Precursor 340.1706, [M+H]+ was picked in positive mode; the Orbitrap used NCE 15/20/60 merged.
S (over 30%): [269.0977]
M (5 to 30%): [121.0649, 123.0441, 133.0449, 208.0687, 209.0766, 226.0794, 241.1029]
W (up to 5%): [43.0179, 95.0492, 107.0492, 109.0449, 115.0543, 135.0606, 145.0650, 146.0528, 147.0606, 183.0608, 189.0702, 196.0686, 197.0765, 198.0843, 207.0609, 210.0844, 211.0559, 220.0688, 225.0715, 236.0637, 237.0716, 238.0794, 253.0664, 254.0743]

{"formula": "C21H22FNO2", "smiles": "COc1ccc2c(c1)C(c1ccc(F)cc1)=C(CN1CCCC1)CO2"}
